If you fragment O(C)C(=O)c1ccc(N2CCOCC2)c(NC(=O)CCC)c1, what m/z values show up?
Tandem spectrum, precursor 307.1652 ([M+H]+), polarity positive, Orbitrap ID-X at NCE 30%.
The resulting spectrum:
minor [0-5%]: 41.0385 [C3H5+] / 289.1544 [C16H21N2O3+]
moderate [5-30%]: 43.0541 [C3H7+] / 71.0489 [C4H7O+] / 205.0969 [C11H13N2O2+] / 246.0997 [C13H14N2O3+] / 307.1650 [C16H23N2O4+]
major [30-100%]: 237.1232 [C12H17N2O3+]
